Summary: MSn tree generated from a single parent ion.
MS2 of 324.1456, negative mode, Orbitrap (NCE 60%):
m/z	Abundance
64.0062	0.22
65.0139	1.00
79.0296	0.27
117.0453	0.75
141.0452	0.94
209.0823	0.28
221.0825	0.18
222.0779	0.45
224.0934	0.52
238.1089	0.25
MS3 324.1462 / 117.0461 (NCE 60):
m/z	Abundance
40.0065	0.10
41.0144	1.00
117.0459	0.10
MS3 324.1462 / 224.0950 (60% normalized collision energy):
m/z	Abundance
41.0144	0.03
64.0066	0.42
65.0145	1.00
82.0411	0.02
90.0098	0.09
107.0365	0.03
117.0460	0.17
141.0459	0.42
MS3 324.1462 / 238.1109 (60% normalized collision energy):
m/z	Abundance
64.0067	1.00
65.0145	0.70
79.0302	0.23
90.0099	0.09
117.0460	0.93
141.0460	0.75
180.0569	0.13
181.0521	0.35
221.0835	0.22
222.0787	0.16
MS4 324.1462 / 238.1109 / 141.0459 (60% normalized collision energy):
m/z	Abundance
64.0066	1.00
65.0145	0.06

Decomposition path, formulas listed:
C17H18N5O2-, minus C5H8O2 gives C12H10N5-
C17H18N5O2-, minus C4H6O2 gives C13H12N5-
{"adduct": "[M-H]-", "formula": "C17H19N5O2", "smiles": "Cc1nc(NCC2(O)CCOC2)c2cnn(-c3ccccc3)c2n1"}
